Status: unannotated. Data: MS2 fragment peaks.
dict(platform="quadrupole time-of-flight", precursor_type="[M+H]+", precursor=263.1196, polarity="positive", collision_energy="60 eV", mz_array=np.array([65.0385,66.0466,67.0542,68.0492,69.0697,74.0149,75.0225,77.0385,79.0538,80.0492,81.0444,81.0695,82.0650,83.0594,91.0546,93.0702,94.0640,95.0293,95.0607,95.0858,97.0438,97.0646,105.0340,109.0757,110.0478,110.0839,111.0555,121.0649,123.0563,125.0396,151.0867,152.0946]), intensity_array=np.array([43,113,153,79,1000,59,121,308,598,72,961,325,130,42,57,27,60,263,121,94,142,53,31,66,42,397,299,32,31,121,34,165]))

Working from [M+H]+: M = 263.1196 - 1.0073 = 262.1123 Da.
Accurate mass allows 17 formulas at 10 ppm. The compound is C14H15FN2O2 (+2.2 ppm, 8 rings plus double bonds).
Reading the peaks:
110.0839 C6H10N2+, loss of C8H6FO2
81.0695 C6H9+, loss of C8H7FN2O2
81.0444 C4H5N2+, loss of C10H11FO2
79.0538 C6H7+, loss of C8H9FN2O2
69.0697 C5H9+, loss of C9H7FN2O2
Bond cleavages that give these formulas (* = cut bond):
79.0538 *c1ccccc1*
69.0697 *C1CCCC1
Assigned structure Fc1ccccc1OCc1nnc(C2CCCC2)o1; molecular formula C14H15FN2O2.
